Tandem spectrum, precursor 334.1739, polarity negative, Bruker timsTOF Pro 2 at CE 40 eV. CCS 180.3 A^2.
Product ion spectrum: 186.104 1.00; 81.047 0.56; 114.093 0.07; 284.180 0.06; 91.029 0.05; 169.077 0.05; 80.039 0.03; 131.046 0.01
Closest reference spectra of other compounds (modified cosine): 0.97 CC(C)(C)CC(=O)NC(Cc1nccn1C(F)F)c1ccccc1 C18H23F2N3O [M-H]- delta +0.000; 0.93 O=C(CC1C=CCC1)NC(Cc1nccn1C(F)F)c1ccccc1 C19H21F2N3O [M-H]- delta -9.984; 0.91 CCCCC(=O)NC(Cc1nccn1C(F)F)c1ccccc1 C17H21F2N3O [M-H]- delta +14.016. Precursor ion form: [M-H]-. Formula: C18H23F2N3O. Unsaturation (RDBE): 8. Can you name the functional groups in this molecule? amide, benzene ring, imidazole. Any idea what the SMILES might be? CC(C)CCC(=O)NC(Cc1nccn1C(F)F)c1ccccc1.
